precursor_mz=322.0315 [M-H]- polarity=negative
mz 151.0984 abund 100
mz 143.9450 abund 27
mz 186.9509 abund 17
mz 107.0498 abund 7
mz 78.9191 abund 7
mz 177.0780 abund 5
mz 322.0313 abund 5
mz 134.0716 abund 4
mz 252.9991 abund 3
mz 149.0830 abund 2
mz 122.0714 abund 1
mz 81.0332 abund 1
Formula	C12H14BrN5O
Groups	amide, piperidine, aryl bromide
Smiles	O=C(c1cc(Br)c[nH]1)N1CCCCC1c1nc[nH]n1
Instrument	Bruker timsTOF Pro 2
Collision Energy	40 eV
Ccs	164.3
